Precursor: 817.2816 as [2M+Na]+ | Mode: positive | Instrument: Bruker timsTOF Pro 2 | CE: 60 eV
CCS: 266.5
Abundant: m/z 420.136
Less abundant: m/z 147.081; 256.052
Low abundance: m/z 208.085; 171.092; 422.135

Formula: C21H23N3O3S. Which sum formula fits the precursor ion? C42H46N6NaO6S2+. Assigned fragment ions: 256.052 C11H11N3NaOS+; 208.085 C11H11N3Na+; 171.092 C11H11N2+; 147.081 C10H11O+. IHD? 12. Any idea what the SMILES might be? Cc1ccn(-c2ccccc2CNS(=O)(=O)CCc2ccc3c(c2)CCO3)n1. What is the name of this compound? 2-(2,3-dihydro-1-benzofuran-5-yl)-N-{[2-(3-methyl-1H-pyrazol-1-yl)phenyl]methyl}ethane-1-sulfonamide.
